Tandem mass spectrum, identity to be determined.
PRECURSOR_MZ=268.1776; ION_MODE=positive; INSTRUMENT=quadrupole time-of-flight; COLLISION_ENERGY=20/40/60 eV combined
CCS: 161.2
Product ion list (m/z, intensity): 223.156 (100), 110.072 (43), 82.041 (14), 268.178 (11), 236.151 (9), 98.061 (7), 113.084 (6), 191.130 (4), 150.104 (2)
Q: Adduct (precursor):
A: [M+H]+
Q: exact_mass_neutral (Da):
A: 267.1695
Q: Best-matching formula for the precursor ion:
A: C12H22N5O2+
Q: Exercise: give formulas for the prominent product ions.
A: 236.151 C11H18N5O+, 223.156 C11H19N4O+, 110.072 C5H8N3+, 98.061 C5H8NO+, 82.041 C3H4N3+
Q: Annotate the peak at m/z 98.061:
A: C5H8NO+
Q: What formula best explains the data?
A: C12H21N5O2
Q: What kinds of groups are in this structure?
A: amide; methoxy; tertiary amine; pyrrolidine
Q: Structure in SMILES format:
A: CCn1ncc(CN2CCCC2(COC)C(N)=O)n1
